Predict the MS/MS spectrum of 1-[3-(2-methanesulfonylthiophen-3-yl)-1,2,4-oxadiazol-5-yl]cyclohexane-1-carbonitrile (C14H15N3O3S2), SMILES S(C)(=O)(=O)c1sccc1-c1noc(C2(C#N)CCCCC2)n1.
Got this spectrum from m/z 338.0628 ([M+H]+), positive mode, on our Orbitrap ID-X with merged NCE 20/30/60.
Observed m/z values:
strong (>30%): 81.0696 [C6H9+] 108.0805 [C7H10N+] 140.0036
medium (5-30%): 67.0539 [C5H7+] 79.0539 [C6H7+] 84.9977 202.9942 [C6H7N2O2S2+] 338.0626 [C14H16N3O3S2+]
weak (<5%): 53.0384 [C4H5+] 79.0209 91.0539 [C7H7+] 112.0086 137.9543
